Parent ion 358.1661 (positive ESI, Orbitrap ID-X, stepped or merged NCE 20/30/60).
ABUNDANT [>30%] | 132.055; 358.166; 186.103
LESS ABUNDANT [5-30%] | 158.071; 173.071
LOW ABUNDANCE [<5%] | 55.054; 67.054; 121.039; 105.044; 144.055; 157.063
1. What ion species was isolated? [M+H]+
2. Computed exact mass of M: 357.1590
3. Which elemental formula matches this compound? C21H19N5O
4. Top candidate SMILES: N#Cc1ccnc(N2CCC(n3nc(-c4ccccc4)ccc3=O)CC2)c1
